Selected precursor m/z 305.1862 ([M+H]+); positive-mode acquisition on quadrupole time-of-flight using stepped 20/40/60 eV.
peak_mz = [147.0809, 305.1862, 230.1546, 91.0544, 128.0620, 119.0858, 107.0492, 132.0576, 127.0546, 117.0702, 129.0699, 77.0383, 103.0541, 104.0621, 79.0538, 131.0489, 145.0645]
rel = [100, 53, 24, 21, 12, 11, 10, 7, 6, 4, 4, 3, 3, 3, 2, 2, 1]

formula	C17H24N2O3
smiles	CC1(NCC(=O)O)CCN(CCc2ccc3c(c2)CCO3)C1
